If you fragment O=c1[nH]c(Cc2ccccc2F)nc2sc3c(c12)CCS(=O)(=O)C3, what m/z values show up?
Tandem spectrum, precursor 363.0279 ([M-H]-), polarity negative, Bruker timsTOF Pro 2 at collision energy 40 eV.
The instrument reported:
STRONG, 30-100%:
279.0598 [C16H11N2OS-]
MEDIUM, 5-30%:
277.0440 [C16H9N2OS-]
WEAK, 0-5%:
157.0404 246.0798
